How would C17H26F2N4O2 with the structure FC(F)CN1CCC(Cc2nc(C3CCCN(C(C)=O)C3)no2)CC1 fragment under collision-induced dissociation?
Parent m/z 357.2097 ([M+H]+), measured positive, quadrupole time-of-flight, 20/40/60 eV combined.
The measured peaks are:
mz,intensity,formula
83.0498,5,C5H7O+
126.1030,48,C6H12N3+
146.0780,54,C7H10F2N+
168.1136,5,C8H14N3O+
190.1042,48,
357.2108,100,C17H27F2N4O2+
